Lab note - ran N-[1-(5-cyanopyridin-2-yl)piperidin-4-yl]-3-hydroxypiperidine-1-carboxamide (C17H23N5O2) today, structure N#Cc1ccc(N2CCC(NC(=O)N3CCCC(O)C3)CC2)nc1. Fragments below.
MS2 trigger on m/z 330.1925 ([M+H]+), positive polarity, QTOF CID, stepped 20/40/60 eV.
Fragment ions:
84.0820 379
102.0923 667
103.0302 58
128.0716 195
132.0565 361
158.0722 133
184.0875 26
186.1037 239
203.1298 35
229.1095 999
330.1936 109
CCS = 182.4
